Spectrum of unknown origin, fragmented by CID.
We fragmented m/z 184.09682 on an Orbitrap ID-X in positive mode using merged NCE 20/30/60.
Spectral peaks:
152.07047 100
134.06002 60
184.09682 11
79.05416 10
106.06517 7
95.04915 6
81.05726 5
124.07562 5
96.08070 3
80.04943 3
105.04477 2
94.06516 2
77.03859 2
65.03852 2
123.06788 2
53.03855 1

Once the [M+H]+ adduct is accounted for, M = 184.09682 - 1.0073 = 183.0895 Da.
3 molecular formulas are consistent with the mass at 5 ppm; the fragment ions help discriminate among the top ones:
C9H13NO3 0.0 ppm, 71%
C7H15F2NS +1.2 ppm, 0%
C4H14ClN5O +4.7 ppm, 0%
The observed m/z 152.07047 matches C8H10NO2+, which is contained in C9H13NO3 and absent from C7H15F2NS.
Chosen: C9H13NO3. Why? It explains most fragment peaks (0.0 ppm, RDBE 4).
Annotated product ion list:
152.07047 C8H10NO2+, loss of methanol (CH4O)
134.06002 C8H8NO+, loss of CH6O2
124.07562 C7H10NO+, loss of C2H4O2
106.06517 C7H8N+, loss of C2H6O3
96.08070 C6H10N+, loss of C3H4O3
81.05726 C5H7N+, loss of C4H7O3
Answer: Ginkgotoxin; C9H13NO3; c1(C)ncc(CO)c(COC)c1O
NP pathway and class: Alkaloids; Nicotinic acid alkaloids
